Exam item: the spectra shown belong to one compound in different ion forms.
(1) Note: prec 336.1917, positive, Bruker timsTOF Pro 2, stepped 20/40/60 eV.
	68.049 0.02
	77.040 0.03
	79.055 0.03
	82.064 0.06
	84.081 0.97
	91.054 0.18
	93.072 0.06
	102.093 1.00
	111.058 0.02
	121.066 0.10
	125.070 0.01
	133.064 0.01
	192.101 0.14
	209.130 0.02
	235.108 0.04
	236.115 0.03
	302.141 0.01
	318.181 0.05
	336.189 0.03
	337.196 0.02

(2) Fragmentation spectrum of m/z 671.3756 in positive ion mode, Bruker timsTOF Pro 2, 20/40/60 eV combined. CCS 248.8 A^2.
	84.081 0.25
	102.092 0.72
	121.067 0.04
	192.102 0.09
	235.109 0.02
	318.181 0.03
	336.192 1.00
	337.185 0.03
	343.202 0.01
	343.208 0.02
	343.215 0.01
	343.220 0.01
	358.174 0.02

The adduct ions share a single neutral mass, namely 335.1844 from 336.1917 as [M+H]+, 335.1842 from 671.3756 as [2M+H]+.
Q: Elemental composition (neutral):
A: C17H25N3O4
Q: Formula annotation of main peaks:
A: from the [M+H]+ precursor, 192.101 C11H14NO2+; 121.066 C8H9O+; 102.093 C5H12NO+; 91.054 C7H7+; 84.081 C5H10N+
Q: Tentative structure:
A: CN(C)C(=O)COc1cccc(CNC(=O)N2CCC(C)(O)C2)c1
